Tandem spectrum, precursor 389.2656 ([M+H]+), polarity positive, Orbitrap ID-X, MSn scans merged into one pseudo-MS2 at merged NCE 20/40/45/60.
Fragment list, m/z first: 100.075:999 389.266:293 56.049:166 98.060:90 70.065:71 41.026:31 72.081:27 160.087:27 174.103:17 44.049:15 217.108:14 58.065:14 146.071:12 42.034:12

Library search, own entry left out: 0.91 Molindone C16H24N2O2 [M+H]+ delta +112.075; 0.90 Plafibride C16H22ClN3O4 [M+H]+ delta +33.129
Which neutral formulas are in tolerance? C20H32N6O2 (-0.9 ppm), C15H33ClN10 (+1.3 ppm), C28H33F (+4.4 ppm); 18 CHNOPSFCl formulas within 5 ppm
Predicted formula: C20H32N6O2
Assign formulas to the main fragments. 100.075 C5H10NO+, 98.060 C5H8NO+, 56.049 C3H6N+
List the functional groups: amide, tertiary amine, morpholine, pyrrolidine, pyrimidine
SMILES: CN1CC(c2ccnc(N)n2)C2(C1)CN(C(=O)C(C)(C)CN1CCOCC1)C2
